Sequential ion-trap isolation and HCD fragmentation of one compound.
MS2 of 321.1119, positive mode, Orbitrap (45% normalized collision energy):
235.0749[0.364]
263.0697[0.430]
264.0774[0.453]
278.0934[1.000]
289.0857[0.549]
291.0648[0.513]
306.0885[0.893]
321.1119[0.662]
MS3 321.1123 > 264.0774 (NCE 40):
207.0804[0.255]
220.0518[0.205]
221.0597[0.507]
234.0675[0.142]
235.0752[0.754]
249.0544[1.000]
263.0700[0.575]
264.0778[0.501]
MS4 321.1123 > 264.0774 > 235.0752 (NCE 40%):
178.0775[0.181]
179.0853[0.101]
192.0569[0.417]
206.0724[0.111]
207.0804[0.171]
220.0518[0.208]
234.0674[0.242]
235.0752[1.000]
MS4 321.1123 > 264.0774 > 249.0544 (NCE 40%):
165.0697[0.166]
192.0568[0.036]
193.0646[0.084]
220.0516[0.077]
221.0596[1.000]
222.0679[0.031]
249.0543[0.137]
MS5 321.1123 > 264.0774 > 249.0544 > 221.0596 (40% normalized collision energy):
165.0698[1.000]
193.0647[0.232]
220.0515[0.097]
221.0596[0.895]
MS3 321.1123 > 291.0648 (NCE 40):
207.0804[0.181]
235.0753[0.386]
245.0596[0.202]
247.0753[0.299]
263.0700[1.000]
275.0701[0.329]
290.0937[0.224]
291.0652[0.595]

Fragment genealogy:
C20H17O4+ -(C3H5O)-> C17H12O3+ -(CHO)-> C16H11O2+
C20H17O4+ -(C3H5O)-> C17H12O3+ -(CH3)-> C16H9O3+ -(CO)-> C15H9O2+
C20H17O4+ -(C2H6)-> C18H11O4+
adduct	[M+H-H2O]+
formula	C20H18O5
class	Organoheterocyclic compounds / Benzofurans
smiles	COc1ccc2oc(C(O)c3c(C)oc4ccc(OC)cc34)cc2c1
